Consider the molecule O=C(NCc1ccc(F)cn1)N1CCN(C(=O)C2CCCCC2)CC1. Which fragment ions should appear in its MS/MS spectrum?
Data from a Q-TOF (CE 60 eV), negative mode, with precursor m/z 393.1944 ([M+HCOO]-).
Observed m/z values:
m/z: 126.092; 140.111; 195.145; 195.150; 195.154
rel. int.: 999; 51; 37; 48; 59
ann: C7H12NO-; -; -; C11H19N2O-; -
Ion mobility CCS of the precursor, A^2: 201.1
